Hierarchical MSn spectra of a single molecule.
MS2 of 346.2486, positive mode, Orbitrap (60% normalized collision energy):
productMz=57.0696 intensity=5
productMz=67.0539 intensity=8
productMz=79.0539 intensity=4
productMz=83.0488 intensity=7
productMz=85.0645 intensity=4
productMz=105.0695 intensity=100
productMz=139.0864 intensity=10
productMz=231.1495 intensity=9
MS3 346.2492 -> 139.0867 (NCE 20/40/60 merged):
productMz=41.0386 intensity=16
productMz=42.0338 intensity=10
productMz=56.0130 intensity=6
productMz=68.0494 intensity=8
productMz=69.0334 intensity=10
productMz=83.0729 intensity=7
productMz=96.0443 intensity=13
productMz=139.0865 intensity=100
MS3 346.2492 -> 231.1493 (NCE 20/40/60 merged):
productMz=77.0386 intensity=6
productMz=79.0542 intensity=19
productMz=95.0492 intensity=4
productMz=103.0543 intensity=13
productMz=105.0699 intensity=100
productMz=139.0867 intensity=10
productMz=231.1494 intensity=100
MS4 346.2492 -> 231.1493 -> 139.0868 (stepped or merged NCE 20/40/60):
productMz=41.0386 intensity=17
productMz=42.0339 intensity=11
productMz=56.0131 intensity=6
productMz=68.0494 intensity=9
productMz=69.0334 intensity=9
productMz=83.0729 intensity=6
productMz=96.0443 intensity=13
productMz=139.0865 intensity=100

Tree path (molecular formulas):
C20H32N3O2+ -(C13H21NO)-> C7H11N2O+
C20H32N3O2+ -(C6H13NO)-> C14H19N2O+ -(C7H8)-> C7H11N2O+
1. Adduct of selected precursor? [M+H]+
2. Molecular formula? C20H31N3O2
3. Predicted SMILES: CN(C(=O)NCC1CCN(CCc2ccccc2)C1)C1CCOCC1
